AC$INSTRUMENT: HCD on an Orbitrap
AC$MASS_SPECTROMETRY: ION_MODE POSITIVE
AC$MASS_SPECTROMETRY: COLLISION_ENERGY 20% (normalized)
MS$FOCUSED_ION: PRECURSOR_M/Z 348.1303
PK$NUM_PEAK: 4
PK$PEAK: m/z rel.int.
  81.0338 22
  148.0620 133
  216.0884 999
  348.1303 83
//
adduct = [M+H]+
neutral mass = 347.1230
formula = C15H17N5O5
precursor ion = C15H18N5O5+
fragments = 216.0884 C10H10N5O+; 148.0620 C6H6N5+
np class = Alkaloids / Pseudoalkaloids
smiles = OCC1OC(n2cnc3c(NCc4ccco4)ncnc32)C(O)C1O
name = Kinetin riboside
reported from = Cocos nucifera
